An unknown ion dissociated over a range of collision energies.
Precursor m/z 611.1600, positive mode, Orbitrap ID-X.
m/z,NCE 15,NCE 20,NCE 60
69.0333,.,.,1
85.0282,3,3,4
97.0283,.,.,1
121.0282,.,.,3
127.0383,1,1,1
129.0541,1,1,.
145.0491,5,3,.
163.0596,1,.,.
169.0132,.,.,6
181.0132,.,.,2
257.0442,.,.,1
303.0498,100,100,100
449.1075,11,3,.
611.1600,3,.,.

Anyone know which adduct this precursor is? [M+H]+. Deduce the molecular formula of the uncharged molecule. C27H30O16. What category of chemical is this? Phenylpropanoids and polyketides / Flavonoids. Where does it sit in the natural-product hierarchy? Shikimates and Phenylpropanoids / Flavonoids / Flavonols. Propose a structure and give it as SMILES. CC1OC(Oc2cc(O)c3c(=O)c(O)c(-c4ccc(O)cc4)oc3c2O)C(O)C(OC2OC(CO)C(O)C(O)C2O)C1O. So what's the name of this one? Rhodiosin. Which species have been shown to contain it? Rhodiola rosea, Rhodiola sachalinensis, among others.
